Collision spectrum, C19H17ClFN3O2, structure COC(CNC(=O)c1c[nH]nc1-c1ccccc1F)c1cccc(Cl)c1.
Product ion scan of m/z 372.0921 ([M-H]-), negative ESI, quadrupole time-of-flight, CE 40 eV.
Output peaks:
    140.027:3 C7H7ClN-
    141.046:5 C9H5N2-
    152.027:7 C8H7ClN-
    156.045:3 C10H6NO-
    160.033:6
    161.052:100 C9H6FN2-
    168.033:8
    168.056:3 C10H6N3-
    184.052:50 C10H6N3O-
    196.052:42 C11H6N3O-
    197.060:39
    204.057:3 C13H6N3-
    320.059:17 C18H11ClN3O-
    352.086:5 C19H15ClN3O2-
    372.095:4 C19H16ClFN3O2-
Ion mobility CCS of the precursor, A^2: 190.5
